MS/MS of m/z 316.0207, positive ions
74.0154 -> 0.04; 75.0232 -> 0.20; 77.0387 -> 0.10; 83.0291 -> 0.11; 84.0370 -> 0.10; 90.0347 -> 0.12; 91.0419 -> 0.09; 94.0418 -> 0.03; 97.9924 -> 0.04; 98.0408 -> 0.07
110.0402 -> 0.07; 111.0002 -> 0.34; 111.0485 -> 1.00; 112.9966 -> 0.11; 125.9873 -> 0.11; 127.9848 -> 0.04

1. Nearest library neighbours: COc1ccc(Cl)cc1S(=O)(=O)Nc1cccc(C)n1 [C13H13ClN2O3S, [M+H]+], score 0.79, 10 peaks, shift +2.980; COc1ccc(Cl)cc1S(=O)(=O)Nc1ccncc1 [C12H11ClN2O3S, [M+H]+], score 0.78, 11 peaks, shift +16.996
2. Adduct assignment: [M+H]+
3. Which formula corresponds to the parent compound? C13H11ClFNO3S
4. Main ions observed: 125.9873 C6H3ClO+, 77.0387 C6H5+, 75.0232 C6H3+
5. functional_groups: methoxy, aniline nitrogen, sulfonamide, benzene ring, aryl fluoride, aryl chloride
6. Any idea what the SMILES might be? c1cccc(F)c1NS(=O)(=O)c1cc(Cl)ccc1OC
7. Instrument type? Bruker timsTOF Pro 2
8. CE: 60 eV
9. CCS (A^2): 163.7
